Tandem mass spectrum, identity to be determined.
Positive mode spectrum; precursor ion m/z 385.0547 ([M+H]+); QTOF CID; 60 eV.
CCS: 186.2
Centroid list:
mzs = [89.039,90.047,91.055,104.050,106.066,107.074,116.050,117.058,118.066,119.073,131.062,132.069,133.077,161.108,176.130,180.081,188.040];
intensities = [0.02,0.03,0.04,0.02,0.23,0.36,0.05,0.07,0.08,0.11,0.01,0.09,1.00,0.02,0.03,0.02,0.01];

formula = C17H18Cl2N2O2S
smiles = C1c2cccc(NS(=O)(=O)c3ccc(Cl)cc3Cl)c2CN1C(C)C
